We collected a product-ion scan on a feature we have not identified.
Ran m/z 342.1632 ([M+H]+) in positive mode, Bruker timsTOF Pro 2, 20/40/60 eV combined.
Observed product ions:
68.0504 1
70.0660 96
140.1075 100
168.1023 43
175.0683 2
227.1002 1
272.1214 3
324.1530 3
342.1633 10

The [M+H]+ assignment implies a neutral mass of 342.1632 - 1.0073 = 341.1559 Da.
There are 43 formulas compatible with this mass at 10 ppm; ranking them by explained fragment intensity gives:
C11H19N9O4 -0.2 ppm, 100%
C16H21F2N3O3 +2.4 ppm, 100%
C20H24NO2P +4.3 ppm, 100%
C19H20FN3O2 +5.8 ppm, 100%
C9H18F3N9O2 +6.9 ppm, 100%
Fragment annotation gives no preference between C16H21F2N3O3 and C11H19N9O4; C16H21F2N3O3 is the formula (+2.4 ppm, RDBE 7).
The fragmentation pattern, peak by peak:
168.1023 C9H14NO2+, loss of C7H8F2N2O
140.1075 C8H14NO+, loss of C8H8F2N2O2
70.0660 C4H8N+, loss of C12H14F2N2O3; pyrrolinium (proline/pyrrolidine immonium)
Possible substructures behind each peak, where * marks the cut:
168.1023 *C(=O)C1CCCN1C(=O)CCC
140.1075 *C1CCCN1C(=O)CCC
70.0660 *C1CCCN1*
All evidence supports C16H21F2N3O3 with the connectivity C1CCN(C(=O)CCC)C1C(=O)Nc1cccc(OCC(F)F)n1.
